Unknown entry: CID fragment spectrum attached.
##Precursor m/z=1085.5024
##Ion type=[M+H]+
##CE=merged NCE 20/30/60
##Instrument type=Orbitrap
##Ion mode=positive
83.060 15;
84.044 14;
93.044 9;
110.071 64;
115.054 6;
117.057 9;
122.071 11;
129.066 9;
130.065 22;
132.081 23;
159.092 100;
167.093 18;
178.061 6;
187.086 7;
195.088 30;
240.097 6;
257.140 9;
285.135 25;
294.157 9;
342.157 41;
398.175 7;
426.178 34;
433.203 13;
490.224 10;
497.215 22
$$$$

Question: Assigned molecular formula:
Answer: C51H68N14O11S
Question: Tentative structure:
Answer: c12ccccc1[nH]cc2CC(NC(=O)C(CCC(N)=O)NC(=O)C1CCC(=O)N1)C(=O)NC(C)C(=O)NC(C(=O)NCC(=O)NC(Cc1cnc[nH]1)C(=O)NC(Cc1ccccc1)C(=O)NC(CCSC)C(N)=O)C(C)C
Question: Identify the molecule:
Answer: litorin
Question: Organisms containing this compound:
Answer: Litoria aurea
